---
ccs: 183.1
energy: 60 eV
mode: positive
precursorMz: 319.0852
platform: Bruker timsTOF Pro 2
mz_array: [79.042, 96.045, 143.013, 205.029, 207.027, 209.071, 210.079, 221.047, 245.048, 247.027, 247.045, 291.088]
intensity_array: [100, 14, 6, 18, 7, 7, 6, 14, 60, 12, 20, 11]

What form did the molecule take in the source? [M+H]+. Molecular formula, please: C16H15ClN2O3. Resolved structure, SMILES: O=C(Nc1ccc(Oc2ccncc2)c(Cl)c1)C1CCCO1.
